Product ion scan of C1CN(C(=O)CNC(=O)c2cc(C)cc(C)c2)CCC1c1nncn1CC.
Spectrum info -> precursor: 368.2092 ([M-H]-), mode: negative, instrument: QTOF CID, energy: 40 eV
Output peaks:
[130.066, 2.4] [144.082, 100.0] [151.098, 34.1] [151.103, 21.2] [160.077, 12.0] [186.088, 2.4] [188.071, 89.0] [205.098, 6.4]
